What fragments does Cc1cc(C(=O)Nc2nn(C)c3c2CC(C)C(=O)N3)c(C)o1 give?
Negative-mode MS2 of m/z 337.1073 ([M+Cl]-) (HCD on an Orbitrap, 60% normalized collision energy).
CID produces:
| m/z (Th) | rel. int. | label |
| :-: | :-: | :-: |
| 179.093 | 100 | C8H11N4O- |
| 123.067 | 24 | C5H7N4- |
| 95.050 | 16 | C6H7O- |
| 301.129 | 9 | C15H17N4O3- |
| 72.045 | 9 | C3H6NO- |
| 164.069 | 8 | C7H8N4O- |
| 286.106 | 6 | C14H14N4O3- |
| 150.066 | 5 | C7H8N3O- |
| 259.119 | 4 | C13H15N4O2- |
| 125.071 | 4 |  |
| 67.018 | 3 | C4H3O- |
| 271.083 | 3 | C13H11N4O3- |
| 205.072 | 3 | C9H9N4O2- |
| 93.034 | 2 | C6H5O- |
| 177.077 | 2 | C8H9N4O- |
| 175.098 | 2 | C9H11N4- |
| 41.998 | 2 | CNO- |
